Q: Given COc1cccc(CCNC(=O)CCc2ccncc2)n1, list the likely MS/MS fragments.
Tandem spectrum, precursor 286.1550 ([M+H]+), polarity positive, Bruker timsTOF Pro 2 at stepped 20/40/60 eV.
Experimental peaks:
strong (>30%): 106.0655 [C7H8N+] 136.0760 [C8H10NO+] 286.1553 [C16H20N3O2+]
medium (5-30%): 77.0391 [C6H5+] 78.0346 [C5H4N+] 93.0575 [C6H7N+] 104.0498 [C7H6N+] 121.0525 [C7H7NO+] 124.0760 [C7H10NO+] 153.1025 [C8H13N2O+]
weak (<5%): 79.0547 92.0499 [C6H6N+] 134.0602 [C8H8NO+]
Ion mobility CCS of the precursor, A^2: 162.6
